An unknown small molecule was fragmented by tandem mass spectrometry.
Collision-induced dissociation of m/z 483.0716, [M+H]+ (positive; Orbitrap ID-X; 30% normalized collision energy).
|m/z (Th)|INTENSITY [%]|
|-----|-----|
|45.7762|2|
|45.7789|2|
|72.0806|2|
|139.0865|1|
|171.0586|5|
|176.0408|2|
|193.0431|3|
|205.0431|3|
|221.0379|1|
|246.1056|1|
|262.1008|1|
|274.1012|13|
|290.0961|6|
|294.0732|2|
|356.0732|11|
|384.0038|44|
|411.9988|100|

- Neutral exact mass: 482.0649
- Report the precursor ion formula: C20H21ClFN4O3S2+
- Assign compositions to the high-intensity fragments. 411.9988 C16H12ClFN3O3S2+; 384.0038 C15H12ClFN3O2S2+; 274.1012 C14H16N3OS+; 205.0431 C10H9N2OS+; 193.0431 C9H9N2OS+
- Molecular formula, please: C20H20ClFN4O3S2
- Substructures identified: amide, aniline nitrogen, sulfonamide, benzene ring, pyrrolidine, thiazole, aryl fluoride
- SMILES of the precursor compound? Cc1csc(-c2cc(S(=O)(=O)Nc3cc(F)ccc3Cl)cn2CC(=O)N2CCCC2)n1
